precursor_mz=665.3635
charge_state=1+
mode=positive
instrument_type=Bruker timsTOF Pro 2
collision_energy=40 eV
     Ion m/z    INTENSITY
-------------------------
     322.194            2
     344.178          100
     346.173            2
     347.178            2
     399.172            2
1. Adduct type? [2M+Na]+
2. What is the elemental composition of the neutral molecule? C17H27N3OS
